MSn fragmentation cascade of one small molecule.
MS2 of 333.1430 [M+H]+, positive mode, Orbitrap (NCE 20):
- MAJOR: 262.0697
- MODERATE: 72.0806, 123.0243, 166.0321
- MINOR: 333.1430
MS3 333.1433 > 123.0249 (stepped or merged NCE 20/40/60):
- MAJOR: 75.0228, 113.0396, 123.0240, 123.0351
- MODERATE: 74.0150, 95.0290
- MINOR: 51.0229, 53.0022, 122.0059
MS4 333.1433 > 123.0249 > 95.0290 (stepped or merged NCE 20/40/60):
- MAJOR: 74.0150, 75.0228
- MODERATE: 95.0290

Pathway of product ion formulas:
C18H22FN2OS+ -(C11H18N2S)-> C7H4FO+ -(CO)-> C6H4F+
Predicted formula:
C18H21FN2OS
Can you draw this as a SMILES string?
N1(Cc2c(NC(=O)c3ccccc3F)sc(C)c2C)CCCC1
